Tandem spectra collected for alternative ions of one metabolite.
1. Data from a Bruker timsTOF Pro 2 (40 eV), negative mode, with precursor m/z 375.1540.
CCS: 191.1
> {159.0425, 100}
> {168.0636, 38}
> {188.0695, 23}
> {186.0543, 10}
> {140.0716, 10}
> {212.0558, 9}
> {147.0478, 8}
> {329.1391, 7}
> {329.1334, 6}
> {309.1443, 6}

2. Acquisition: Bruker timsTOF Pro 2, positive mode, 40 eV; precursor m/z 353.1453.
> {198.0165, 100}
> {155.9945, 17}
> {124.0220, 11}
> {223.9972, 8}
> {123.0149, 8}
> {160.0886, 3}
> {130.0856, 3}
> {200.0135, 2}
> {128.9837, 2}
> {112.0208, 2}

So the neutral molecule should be 330.1558 from 375.1540 as [M+HCOO]-; 330.1561 from 353.1453 as [M+Na]+.
- Identify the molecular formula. C16H21F3N2O2
- Main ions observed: from the [M+HCOO]- precursor, 188.0695 C9H9F3N-; 186.0543 C9H7F3N-; 168.0636 C9H8F2N-; 159.0425 C8H6F3-; 140.0716 C7H10NO2-
- SMILES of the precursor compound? Cc1cc(C(F)(F)F)ccc1CNC(=O)NC1CCC(O)CC1
- Give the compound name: 3-{[2-methyl-4-(trifluoromethyl)phenyl]methyl}-1-[(1r,4r)-4-hydroxycyclohexyl]urea
